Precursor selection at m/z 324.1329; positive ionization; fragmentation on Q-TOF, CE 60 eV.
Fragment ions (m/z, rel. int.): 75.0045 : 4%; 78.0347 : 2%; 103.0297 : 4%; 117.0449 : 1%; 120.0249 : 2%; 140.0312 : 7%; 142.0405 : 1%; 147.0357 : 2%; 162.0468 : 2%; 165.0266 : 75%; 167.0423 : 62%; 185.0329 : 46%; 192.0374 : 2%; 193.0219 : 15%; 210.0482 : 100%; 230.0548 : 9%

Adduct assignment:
[M+H]+
Molecular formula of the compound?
C16H16F3N3O
Structure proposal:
CC1(NC(=O)c2ccc3nc(C(F)(F)F)cn3c2)CC=CCC1
